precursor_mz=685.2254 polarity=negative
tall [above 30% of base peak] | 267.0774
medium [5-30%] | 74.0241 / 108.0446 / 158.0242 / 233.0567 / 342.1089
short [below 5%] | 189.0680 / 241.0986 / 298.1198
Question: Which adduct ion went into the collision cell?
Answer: [2M-H]-
Question: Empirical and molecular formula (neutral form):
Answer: C17H17N3O5
Question: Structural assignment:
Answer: Cn1c(C(=O)Nc2ccc(CC(=O)NCC(=O)O)cc2)cccc1=O
Question: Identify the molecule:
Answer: 2-{2-[4-(1-methyl-6-oxo-1,6-dihydropyridine-2-amido)phenyl]acetamido}acetic acid
Question: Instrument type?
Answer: Bruker timsTOF Pro 2
Question: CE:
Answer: 60 eV
Question: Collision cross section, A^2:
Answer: 266.6
